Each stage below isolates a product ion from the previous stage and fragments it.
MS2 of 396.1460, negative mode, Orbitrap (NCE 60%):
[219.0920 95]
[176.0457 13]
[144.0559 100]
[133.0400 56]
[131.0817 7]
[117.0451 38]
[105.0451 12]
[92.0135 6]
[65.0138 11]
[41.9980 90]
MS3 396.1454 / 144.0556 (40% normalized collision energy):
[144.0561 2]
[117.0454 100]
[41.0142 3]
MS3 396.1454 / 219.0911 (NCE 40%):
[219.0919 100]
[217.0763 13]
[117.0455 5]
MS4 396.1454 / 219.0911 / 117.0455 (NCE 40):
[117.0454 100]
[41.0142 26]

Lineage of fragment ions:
C23H18N5O2-, minus C15H12N2O2 gives C8H6N3-
C23H18N5O2-, minus C8H7N3O2 gives C15H11N2-, minus C8H6 gives C7H5N2-
Which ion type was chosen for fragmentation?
[M-H]-
What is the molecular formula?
C23H19N5O2
Translate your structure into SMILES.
O=C(NC(Cc1ccccc1)c1nc2ccccc2[nH]1)c1cc(-c2ccco2)[nH]n1
